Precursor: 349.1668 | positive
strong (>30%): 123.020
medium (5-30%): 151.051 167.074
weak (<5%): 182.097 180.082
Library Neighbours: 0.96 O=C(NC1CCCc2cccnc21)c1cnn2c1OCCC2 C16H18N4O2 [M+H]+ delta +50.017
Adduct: [M+H]+
Neutral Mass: 348.1586
Formula: C20H20N4O2
Smiles: O=C(NC(Cc1ccccc1)c1ccccn1)c1cnn2c1OCCC2
Instrument: Bruker timsTOF Pro 2
Collision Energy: 60 eV
Ccs: 180.5
